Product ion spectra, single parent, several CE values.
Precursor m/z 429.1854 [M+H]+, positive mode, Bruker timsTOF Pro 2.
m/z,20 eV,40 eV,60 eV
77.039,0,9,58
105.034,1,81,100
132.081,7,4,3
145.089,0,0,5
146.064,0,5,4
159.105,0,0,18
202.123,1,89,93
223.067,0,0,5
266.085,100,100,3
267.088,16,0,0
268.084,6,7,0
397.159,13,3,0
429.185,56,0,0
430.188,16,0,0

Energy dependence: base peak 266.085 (C13H16NO3S+) at low CE -> 105.034 (C7H5O+) at high CE.
Q: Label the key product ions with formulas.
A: 397.159 C22H25N2O3S+; 266.085 C13H16NO3S+; 105.034 C7H5O+; 77.039 C6H5+
Q: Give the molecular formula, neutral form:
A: C23H28N2O4S
Q: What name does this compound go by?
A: 3-methoxy-1-{4-[(2-methylpiperidin-1-yl)sulfonyl]benzoyl}-1,2,3,4-tetrahydroquinoline
Q: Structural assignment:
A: COC1Cc2ccccc2N(C(=O)c2ccc(S(=O)(=O)N3CCCCC3C)cc2)C1
